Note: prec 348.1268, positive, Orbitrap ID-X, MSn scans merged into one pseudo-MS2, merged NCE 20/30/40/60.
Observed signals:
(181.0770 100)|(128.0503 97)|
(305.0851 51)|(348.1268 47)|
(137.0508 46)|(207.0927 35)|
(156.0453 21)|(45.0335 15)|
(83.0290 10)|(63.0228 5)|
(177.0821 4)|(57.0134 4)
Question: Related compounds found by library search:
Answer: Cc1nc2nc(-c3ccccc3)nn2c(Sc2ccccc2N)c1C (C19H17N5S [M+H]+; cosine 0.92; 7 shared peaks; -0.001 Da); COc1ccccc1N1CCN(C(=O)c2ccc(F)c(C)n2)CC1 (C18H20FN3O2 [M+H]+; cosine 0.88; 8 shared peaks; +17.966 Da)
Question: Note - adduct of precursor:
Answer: [M+H]+
Question: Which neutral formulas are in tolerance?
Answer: C11H21N7O2S2 (-0.8 ppm), C18H19ClFN3O (-1.6 ppm), C10H17N7O7 (+1.7 ppm), C19H17N5S (-2.7 ppm); 35 CHNOPSFCl formulas within 5 ppm
Question: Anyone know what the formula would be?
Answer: C18H19ClFN3O
Question: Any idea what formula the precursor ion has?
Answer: C18H20ClFN3O+
Question: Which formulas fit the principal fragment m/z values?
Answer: 305.0851 C16H15ClFN2O+; 207.0927 C11H12FN2O+; 181.0770 C9H10FN2O+; 177.0821 C10H10FN2+; 137.0508 C7H6FN2+
Question: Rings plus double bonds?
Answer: 10
Question: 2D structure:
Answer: Cc1cc(C(=O)N2CCN(c3cc(Cl)ccc3C)CC2)ncc1F
